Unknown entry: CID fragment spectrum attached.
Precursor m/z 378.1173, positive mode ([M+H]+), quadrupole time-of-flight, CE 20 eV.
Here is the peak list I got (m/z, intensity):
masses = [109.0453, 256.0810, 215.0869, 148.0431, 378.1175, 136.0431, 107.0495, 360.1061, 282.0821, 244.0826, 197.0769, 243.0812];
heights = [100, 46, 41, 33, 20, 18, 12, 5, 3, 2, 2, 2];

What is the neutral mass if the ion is [M+H]+? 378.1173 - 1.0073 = 377.1100 Da.
Taking C19H20FNO4S from the 116 candidates at 10 ppm (+0.8 ppm error, RDBE 10).
Assigned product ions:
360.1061 C19H19FNO3S+, loss of water (H2O)
256.0810 C12H15FNO2S+, loss of C7H6O2
148.0431 C5H10NO2S+, loss of C14H11FO2
136.0431 C4H10NO2S+, loss of C15H11FO2
109.0453 C7H6F+, loss of C12H15NO4S; fluorobenzyl
107.0495 C7H7O+, loss of C12H14FNO3S
Matched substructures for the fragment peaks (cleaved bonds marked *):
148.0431 *CN(*)C1CCS(=O)(=O)C1
136.0431 *N(*)C1CCS(=O)(=O)C1
109.0453 *Cc1cccc(F)c1
107.0495 *COc1ccccc1
The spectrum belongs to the C19H20FNO4S compound O=C(COc1ccccc1)N(Cc1cccc(F)c1)C1CCS(=O)(=O)C1.
